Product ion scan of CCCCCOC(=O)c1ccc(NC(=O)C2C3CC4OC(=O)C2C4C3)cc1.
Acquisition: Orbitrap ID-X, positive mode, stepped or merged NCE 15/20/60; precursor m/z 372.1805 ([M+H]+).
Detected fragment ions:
91.054:47 93.069:100 94.065:15 95.049:20 120.044:46 138.055:38 183.065:37 208.133:80 284.092:7 302.103:37 372.180:29
